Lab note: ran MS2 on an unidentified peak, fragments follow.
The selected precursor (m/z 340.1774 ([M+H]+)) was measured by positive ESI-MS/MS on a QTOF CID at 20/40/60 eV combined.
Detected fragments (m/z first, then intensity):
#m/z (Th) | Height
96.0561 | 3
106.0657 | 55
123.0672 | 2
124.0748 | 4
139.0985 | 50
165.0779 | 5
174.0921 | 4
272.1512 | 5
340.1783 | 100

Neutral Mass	339.1695
Precursor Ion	C18H22N5O2+
Fragments	272.1512 C14H18N5O+; 174.0921 C11H12NO+; 165.0779 C7H9N4O+; 139.0985 C6H11N4+; 106.0657 C7H8N+; 96.0561 C4H6N3+
Formula	C18H21N5O2
Rdbe	11
Groups	amide; aniline nitrogen; benzene ring; pyrimidine
Smiles	CN(C)c1ncncc1NC(=O)Cc1ccc(NC(=O)C2CC2)cc1
